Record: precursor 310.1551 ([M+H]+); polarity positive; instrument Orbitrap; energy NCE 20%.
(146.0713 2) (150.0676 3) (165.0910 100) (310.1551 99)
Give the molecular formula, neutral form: C18H19N3O2. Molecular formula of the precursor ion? C18H20N3O2+. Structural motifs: methoxy; benzene ring. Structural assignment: COc1ccc(CCNc2cnc3ccccc3n2)cc1OC.
